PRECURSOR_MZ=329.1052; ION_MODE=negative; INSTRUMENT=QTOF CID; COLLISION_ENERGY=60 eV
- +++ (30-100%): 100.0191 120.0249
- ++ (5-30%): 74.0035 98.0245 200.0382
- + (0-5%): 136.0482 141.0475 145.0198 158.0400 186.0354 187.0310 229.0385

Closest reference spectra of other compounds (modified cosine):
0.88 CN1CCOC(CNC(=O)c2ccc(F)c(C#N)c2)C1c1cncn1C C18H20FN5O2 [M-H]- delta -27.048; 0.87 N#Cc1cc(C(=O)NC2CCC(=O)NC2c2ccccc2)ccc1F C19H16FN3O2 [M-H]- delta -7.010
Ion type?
[M-H]-
Chemical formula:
C16H15FN4O3
Fragmentation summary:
187.0310 C10H4FN2O-; 120.0249 C7H3FN-; 100.0191 C7H2N-
What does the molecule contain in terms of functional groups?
amide; nitrile; benzene ring; morpholine; aryl fluoride
2D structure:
Cc1noc(C2C(C)OCCN2C(=O)c2ccc(F)c(C#N)c2)n1
